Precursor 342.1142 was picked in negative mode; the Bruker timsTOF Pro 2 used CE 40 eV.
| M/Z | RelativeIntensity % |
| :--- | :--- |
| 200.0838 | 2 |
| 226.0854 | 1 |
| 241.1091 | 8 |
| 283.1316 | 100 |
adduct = [M-H]-
neutral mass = 343.1215
formula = C15H17N7OS
precursor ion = C15H16N7OS-
groups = amide, pyrazole, pyrimidine
smiles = Cc1cc(C)nc(-n2nc(C)c(CC(=O)Nc3nncs3)c2C)n1
name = 2-[1-(4,6-dimethylpyrimidin-2-yl)-3,5-dimethyl-1H-pyrazol-4-yl]-N-(1,3,4-thiadiazol-2-yl)acetamide
